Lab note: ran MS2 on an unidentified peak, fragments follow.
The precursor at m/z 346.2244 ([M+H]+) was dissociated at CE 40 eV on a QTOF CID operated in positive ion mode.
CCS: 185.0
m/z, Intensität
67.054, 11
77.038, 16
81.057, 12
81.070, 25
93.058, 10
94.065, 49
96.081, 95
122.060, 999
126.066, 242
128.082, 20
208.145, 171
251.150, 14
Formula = C18H27N5O2
Smiles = Cc1ccn(C)c1C(=O)NC1CCCCC1Cc1nn(C)c(=O)n1C
